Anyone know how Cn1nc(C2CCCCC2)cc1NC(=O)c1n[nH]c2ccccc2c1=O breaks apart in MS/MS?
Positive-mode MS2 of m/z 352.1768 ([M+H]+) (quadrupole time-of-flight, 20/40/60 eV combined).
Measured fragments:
# large
145.0399 352.1777
# medium
90.0345 98.0716 117.0447 173.0350 180.1499 206.1290
Collision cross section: 191.7
